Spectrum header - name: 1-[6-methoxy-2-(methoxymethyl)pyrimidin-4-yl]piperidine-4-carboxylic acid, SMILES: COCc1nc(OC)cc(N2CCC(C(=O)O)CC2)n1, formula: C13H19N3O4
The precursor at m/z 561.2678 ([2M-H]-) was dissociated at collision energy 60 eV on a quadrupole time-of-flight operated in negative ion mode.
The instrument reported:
HIGH (30-100%): 236.140 [C12H18N3O2-]; 280.132 [C13H18N3O4-]. LOW (0-5%): 166.064 [C7H8N3O2-]; 168.078 [C7H10N3O2-]; 182.096.
